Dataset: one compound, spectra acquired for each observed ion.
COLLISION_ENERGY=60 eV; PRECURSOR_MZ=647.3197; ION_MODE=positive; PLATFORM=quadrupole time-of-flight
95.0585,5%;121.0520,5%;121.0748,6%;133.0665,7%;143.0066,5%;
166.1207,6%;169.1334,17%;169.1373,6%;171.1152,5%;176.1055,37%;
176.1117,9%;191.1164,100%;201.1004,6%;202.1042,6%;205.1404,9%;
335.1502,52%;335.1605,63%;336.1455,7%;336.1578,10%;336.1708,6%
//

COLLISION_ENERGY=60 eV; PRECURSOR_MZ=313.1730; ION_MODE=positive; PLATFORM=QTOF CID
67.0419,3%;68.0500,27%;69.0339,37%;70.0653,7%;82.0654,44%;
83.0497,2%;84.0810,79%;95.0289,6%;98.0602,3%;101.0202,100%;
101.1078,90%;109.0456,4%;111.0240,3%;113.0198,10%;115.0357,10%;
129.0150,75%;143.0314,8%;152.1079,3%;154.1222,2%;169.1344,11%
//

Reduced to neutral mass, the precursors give 312.1652 from 647.3197 as [2M+Na]+; 312.1657 from 313.1730 as [M+H]+.
Q: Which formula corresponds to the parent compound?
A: C16H22F2N2O2
Q: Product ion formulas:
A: from the [M+H]+ precursor, 129.0150 C6H3F2O+, 101.1078 C5H13N2+, 101.0202 C5H3F2+, 84.0810 C5H10N+, 82.0654 C5H8N+
Q: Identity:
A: 1-[3-(aminomethyl)pyrrolidin-1-yl]-2-(2,4-difluorophenoxy)-3-methylbutan-1-one
Q: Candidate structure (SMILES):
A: CC(C)C(Oc1ccc(F)cc1F)C(=O)N1CCC(CN)C1
